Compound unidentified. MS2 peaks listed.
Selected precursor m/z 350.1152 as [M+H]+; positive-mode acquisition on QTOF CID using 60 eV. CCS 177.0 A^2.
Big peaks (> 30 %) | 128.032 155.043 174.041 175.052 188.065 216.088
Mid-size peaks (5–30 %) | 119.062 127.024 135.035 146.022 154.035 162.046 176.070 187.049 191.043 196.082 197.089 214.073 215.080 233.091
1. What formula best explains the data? C14H18F3N3O2S
2. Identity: 2-(pyrrolidin-1-yl)-5-(pyrrolidine-1-sulfonyl)-3-(trifluoromethyl)pyridine
3. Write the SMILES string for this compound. O=S(=O)(c1cnc(N2CCCC2)c(C(F)(F)F)c1)N1CCCC1
